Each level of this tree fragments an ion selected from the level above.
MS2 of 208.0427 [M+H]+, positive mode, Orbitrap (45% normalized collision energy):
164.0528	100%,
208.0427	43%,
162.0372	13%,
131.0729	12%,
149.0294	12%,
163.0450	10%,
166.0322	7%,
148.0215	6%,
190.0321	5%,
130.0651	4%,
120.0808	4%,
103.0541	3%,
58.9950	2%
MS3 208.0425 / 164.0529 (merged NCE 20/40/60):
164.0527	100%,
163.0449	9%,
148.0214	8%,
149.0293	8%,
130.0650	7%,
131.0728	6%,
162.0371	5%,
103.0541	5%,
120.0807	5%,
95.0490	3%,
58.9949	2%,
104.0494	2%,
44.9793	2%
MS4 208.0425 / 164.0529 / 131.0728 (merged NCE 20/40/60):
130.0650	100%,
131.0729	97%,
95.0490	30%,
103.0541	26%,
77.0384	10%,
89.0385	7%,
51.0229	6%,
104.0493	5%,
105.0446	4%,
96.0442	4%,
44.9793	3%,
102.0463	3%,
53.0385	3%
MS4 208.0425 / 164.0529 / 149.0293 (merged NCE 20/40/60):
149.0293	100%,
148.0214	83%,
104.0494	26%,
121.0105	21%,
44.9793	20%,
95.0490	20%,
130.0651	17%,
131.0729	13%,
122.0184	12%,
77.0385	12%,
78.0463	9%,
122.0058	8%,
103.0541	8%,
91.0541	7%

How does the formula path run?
C10H10NO2S+, minus CO2 gives C9H10NS+, minus HS gives C9H9N+
C10H10NO2S+, minus CO2 gives C9H10NS+, minus CH3 gives C8H7NS+
Question: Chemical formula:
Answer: C10H9NO2S
Question: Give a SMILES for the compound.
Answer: Cc1ccc2c(C)c(C(=O)O)sc2n1
